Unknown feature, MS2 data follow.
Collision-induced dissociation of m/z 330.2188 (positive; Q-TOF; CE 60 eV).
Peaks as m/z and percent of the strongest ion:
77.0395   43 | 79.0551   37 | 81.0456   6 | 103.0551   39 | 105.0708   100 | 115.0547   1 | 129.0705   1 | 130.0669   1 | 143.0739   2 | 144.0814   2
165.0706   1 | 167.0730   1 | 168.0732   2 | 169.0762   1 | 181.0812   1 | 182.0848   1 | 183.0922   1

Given [M+H]+, one obtains M = 330.2188 - 1.0073 = 329.2115 Da.
Mass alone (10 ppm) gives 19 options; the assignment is C19H27N3O2, error +3.6 ppm, RDBE 8.
Main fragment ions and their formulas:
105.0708 C8H9+, loss of C11H19N3O2
103.0551 C8H7+, loss of C11H21N3O2
81.0456 C4H5N2+, loss of C15H23NO2
79.0551 C6H7+, loss of C13H21N3O2
77.0395 C6H5+, loss of C13H23N3O2; phenyl
Fragment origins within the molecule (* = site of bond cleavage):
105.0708 *Cc1cccc(C*)c1
103.0551 *Cc1cccc(C*)c1
79.0551 *c1cccc(*)c1
77.0395 *c1cccc(*)c1
The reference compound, N(Cc1cccc(COC)c1)C1CCOC1c1ccnn1C(C)C, has the formula C19H27N3O2.
